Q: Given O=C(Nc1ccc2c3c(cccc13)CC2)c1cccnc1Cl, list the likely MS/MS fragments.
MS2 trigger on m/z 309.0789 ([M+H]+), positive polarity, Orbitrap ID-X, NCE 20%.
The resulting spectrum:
mz[309.079]=100,mz[273.102]=76,mz[171.080]=19,mz[139.990]=13,mz[291.069]=3
